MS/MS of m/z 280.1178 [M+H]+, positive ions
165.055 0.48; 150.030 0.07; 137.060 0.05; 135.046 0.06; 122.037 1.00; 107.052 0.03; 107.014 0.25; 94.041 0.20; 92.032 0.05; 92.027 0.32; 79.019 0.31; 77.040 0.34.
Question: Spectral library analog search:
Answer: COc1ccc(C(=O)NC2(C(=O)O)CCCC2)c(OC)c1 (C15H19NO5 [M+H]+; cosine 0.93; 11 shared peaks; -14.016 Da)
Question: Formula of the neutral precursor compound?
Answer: C14H17NO5
Question: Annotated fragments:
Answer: 165.055 C9H9O3+, 122.037 C7H6O2+, 92.027 C6H4O+, 79.019 C5H3O+, 77.040 C6H5+
Question: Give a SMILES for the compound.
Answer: COc1ccc(C(=O)NC2(C(=O)O)CCC2)c(OC)c1
Question: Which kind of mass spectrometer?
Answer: Bruker timsTOF Pro 2
Question: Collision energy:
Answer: 60 eV
Question: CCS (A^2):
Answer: 161.4
